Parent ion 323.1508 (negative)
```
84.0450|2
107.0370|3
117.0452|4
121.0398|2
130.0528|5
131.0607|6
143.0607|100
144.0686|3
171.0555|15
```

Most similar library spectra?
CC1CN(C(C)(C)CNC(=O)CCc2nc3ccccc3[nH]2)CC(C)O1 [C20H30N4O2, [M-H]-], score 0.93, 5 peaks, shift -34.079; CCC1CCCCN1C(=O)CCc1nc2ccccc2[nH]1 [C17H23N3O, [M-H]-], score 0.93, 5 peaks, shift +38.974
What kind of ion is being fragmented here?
[M-H]-
Formulas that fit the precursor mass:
C10H24N6O4S (+0.3 ppm), C18H20N4O2 (-1.7 ppm), C11H17FN10O (+3.1 ppm); 18 CHNOPSFCl formulas within 5 ppm
What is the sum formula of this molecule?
C18H20N4O2
State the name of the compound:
3-(1H-1,3-BENZODIAZOL-2-YL)-N-[(2-METHOXYPYRIDIN-3-YL)METHYL]-N-METHYLPROPANAMIDE
Which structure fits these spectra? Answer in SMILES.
COc1ncccc1CN(C)C(=O)CCc1nc2ccccc2[nH]1
Instrument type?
Orbitrap ID-X
Energy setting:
60% (normalized)
